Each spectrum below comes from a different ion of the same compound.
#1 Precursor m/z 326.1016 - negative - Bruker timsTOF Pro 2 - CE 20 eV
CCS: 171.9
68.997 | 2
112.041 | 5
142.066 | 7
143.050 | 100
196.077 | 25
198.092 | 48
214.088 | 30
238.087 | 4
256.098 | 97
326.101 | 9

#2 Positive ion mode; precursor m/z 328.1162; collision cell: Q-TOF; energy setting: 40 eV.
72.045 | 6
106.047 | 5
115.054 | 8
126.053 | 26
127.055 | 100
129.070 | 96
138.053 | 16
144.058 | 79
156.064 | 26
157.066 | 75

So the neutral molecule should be 327.1089 from 326.1016 as [M-H]-, 327.1089 from 328.1162 as [M+H]+.
- Which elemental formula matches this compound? C16H16F3NO3
- Which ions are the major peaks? from the [M+H]+ precursor, 156.064 C5H9F3NO+, 138.053 C5H7F3N+, 129.070 C10H9+, 127.055 C10H7+, 126.053 C4H7F3N+
- Identify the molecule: 2-(naphthalen-2-yloxy)-N-(3,3,3-trifluoro-2-hydroxy-2-methylpropyl)acetamide
- Best-matching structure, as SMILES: CC(O)(CNC(=O)COc1ccc2ccccc2c1)C(F)(F)F
